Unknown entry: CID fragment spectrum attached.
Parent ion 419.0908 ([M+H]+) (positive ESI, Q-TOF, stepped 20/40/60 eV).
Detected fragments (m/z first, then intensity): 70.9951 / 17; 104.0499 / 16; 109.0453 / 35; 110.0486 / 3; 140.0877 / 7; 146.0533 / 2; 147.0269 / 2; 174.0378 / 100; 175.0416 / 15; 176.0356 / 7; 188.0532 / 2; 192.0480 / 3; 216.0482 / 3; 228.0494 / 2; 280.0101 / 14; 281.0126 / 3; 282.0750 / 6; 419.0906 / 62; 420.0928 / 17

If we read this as [M+H]+, the neutral should be 419.0908 - 1.0073 = 418.0835 Da.
formula_candidates=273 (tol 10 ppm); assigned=C20H19FN2O3S2; error=+3.4 ppm; rdbe=12
Fragment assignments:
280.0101 C12H10NO3S2+, loss of C8H10FN
192.0480 C10H10NOS+, loss of C10H10FNO2S
140.0877 C8H11FN+, loss of C12H9NO3S2
109.0453 C7H6F+, loss of C13H14N2O3S2; fluorobenzyl
104.0499 C7H6N+, loss of C13H14FNO3S2
Everything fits c1(F)ccccc1CN(C)C(=O)CS(=O)(=O)Cc1csc(-c2ccccc2)n1, a C20H19FN2O3S2 molecule.
